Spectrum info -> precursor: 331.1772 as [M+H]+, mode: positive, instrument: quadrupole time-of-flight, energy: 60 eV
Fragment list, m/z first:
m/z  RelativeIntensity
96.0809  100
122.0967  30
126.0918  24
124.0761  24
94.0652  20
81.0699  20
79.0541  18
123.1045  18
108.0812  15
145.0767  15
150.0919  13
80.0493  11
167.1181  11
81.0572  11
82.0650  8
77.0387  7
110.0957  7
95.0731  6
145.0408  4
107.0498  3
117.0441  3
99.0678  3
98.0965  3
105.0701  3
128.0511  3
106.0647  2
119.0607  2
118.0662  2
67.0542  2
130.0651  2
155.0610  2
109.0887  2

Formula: C17H22N4O3
Rdbe: 9
Smiles: C1CCN(C(C)C(=O)Nc2ccccc2C#N)CC1(O)CC(N)=O
